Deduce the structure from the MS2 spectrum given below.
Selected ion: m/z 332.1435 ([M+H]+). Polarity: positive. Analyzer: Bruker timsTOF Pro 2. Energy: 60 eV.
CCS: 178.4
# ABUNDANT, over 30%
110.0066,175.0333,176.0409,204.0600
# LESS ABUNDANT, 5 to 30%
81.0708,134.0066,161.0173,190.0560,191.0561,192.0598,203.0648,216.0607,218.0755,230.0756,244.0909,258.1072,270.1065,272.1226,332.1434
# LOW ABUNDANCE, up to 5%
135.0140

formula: C17H21N3O2S
smiles: OC(=O)CCC1CCCN(c2cc(C)nc(-c3cccs3)n2)C1
name: 3-{1-[6-methyl-2-(thiophen-2-yl)pyrimidin-4-yl]piperidin-3-yl}propanoic acid
